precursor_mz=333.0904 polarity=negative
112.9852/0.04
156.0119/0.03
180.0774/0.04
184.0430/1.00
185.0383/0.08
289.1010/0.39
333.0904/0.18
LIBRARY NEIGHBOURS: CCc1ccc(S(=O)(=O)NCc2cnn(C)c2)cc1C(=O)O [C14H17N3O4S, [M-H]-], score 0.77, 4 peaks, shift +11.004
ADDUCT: [M-H]-
FORMULA: C16H18N2O4S
SMILES: CCc1ccc(S(=O)(=O)NC(C)c2cccnc2)cc1C(=O)O
INSTRUMENT: Orbitrap ID-X
COLLISION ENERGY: NCE 20
